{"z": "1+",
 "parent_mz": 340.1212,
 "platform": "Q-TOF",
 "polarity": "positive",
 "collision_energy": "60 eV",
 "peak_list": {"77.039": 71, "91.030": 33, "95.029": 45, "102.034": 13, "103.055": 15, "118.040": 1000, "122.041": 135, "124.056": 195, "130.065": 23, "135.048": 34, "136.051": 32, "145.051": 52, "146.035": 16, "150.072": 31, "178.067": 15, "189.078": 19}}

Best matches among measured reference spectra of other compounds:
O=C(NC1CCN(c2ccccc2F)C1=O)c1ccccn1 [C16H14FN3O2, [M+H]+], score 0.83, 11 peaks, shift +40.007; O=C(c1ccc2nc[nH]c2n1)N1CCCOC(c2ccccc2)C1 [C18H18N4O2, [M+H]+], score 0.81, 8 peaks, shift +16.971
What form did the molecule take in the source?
[M+H]+
Formula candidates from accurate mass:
C10H19F5N3O2P (+1.2 ppm), C17H14FN5O2 (+2.3 ppm), C17H22FNOS2 (+3.7 ppm); 67 CHNOPSFCl formulas within 10 ppm
Formula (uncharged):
C17H14FN5O2
Major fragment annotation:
124.056 C7H7FN+; 122.041 C7H5FN+; 118.040 C6H4N3+
Record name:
N-[1-(2-fluorophenyl)-2-oxopyrrolidin-3-yl]-3H-imidazo[4,5-b]pyridine-5-carboxamide
Translate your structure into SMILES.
O=C(NC1CCN(c2ccccc2F)C1=O)c1ccc2nc[nH]c2n1
